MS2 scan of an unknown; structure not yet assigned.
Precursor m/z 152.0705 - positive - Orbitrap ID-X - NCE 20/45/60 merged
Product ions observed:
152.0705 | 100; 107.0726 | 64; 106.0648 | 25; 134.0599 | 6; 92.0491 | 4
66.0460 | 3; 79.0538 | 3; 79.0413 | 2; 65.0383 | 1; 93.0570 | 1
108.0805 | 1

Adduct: [M+H]+
Neutral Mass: 151.0633
Precursor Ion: C8H10NO2+
Fragments: 134.0599 C8H8NO+, 107.0726 C7H9N+, 106.0648 C7H8N+, 92.0491 C6H6N+
Formula: C8H9NO2
Smiles: Cc1ncccc1CC(=O)O
